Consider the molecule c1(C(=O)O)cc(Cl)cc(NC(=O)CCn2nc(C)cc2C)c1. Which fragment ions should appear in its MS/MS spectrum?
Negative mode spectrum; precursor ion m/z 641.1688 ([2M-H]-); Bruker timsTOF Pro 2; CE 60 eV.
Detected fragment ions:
m/e	RelativeIntensity	ion
95.062	995	C5H7N2-
126.012	102	C6H5ClN-
149.072	76	C8H9N2O-
180.022	289	C9H7ClNO-
240.115	971	C14H14N3O-
276.091	1000	C14H15ClN3O-
320.082	101	C15H15ClN3O3-
CCS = 252.3
